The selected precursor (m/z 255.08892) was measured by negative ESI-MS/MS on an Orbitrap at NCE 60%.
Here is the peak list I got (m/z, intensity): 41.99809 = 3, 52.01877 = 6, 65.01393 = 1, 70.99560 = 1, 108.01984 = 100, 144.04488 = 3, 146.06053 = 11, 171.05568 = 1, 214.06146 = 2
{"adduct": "[M-H]-", "neutral_mass": "256.0960", "candidate_formulas": "C13H12N4O2 (+0.7 ppm), C13H20OS2 (+2.5 ppm), C8H15F3N4S (-3.0 ppm), C7H18Cl2N6 (-3.1 ppm), C8H13ClN8 (+4.0 ppm); 9 CHNOPSFCl formulas within 5 ppm", "formula": "C13H12N4O2", "precursor_ion": "C13H11N4O2-", "fragments": "146.06053 C9H8NO-; 108.01984 C4H2N3O-; 52.01877 C3H2N-; 41.99809 CNO-", "diagnostic_ions": "41.99809 = cyanate", "smiles": "O=C1CCc2cc(C(=O)Nc3ccn[nH]3)ccc2N1"}
